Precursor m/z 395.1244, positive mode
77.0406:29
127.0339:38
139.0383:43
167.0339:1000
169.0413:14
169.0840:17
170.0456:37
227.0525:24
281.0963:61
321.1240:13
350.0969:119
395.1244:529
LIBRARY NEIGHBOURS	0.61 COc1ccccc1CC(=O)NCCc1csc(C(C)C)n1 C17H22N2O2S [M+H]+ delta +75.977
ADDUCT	[M+H]+
FORMULA	C19H20F2N2O3S
PRECURSOR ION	C19H21F2N2O3S+
FRAGMENTS	281.0963 C13H17N2O3S+
GROUPS	lactam; sulfonamide; benzene ring; aryl fluoride
SMILES	CC(C)C(NS(=O)(=O)c1ccc2c(c1)C(=O)NCC2)c1ccc(F)cc1F
INSTRUMENT	Bruker timsTOF Pro 2
COLLISION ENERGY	20 eV
CCS	191.9
